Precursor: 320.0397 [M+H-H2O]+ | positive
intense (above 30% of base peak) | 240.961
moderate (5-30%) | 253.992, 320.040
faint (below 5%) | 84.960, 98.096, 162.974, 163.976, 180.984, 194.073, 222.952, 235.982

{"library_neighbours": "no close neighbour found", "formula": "C14H16BrN3O2", "fragments": "253.992 C9H9BrN3O+, 235.982 C9H7BrN3+, 98.096 C6H12N+", "smiles": "CN(CC1(O)CCC1)C(=O)c1cc(Br)cc2[nH]cnc12", "instrument": "Orbitrap ID-X", "collision_energy": "NCE 30"}
